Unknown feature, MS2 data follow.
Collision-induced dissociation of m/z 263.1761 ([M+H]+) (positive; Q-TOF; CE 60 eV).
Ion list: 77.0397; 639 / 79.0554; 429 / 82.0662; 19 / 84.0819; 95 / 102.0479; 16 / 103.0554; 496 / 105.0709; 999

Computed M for [M+H]+: 263.1761 - 1.0073 = 262.1688
Within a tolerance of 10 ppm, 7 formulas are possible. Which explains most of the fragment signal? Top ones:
C8H22N8S 0.0 ppm, 20%
C12H23FN2O3 -1.7 ppm, 100%
C15H22N2O2 +2.7 ppm, 100%
C8H19FN8O +8.5 ppm, 100%
Tie-break: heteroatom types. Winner C15H22N2O2 (+2.7 ppm, RDBE 6); runner-up C12H23FN2O3 needs more element kinds.
Candidate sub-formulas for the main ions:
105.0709 C8H9+, loss of C7H14N2O2
103.0554 C8H7+, loss of C7H16N2O2
84.0819 C5H10N+, loss of C10H13NO2; tetrahydropyridinium (piperidine type)
79.0554 C6H7+, loss of C9H16N2O2
77.0397 C6H5+, loss of C9H18N2O2; phenyl
Annotation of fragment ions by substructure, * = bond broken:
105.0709 *C(C)c1ccccc1
103.0554 *C(C)c1ccccc1
84.0819 *C1CCN(*)CC1
79.0554 *c1ccccc1
On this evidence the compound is 4-methoxy-N-(1-phenylethyl)piperidine-1-carboxamide (C15H22N2O2), SMILES COC1CCN(C(=O)NC(C)c2ccccc2)CC1.
